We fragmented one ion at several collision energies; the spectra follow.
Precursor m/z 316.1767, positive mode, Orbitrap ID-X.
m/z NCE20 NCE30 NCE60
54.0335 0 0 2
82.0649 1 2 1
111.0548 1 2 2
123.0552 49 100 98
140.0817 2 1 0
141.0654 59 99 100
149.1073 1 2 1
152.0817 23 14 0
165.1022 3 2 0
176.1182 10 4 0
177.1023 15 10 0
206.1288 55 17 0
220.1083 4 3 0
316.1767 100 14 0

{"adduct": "[M+H]+", "fragments": "206.1288 C11H16N3O+; 177.1023 C10H13N2O+; 152.0817 C7H10N3O+; 123.0552 C6H7N2O+", "formula": "C16H21N5O2", "smiles": "Cc1ccc(OCC2CCN(C(=O)c3cc(C)nn3C)C2)nn1"}
